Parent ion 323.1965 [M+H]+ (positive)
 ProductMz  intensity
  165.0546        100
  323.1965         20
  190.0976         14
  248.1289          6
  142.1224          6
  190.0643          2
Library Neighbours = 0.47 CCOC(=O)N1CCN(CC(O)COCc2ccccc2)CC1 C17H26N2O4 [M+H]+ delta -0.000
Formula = C17H26N2O4
Precursor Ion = C17H27N2O4+
Fragments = 248.1289 C14H18NO3+, 165.0546 C9H9O3+, 142.1224 C8H16NO+
Groups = amide; methoxy; tertiary amine; benzene ring; piperidine
Smiles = COCCN1CCC(NC(=O)c2ccc(OC)cc2OC)CC1
Instrument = Orbitrap ID-X
Collision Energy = NCE 30
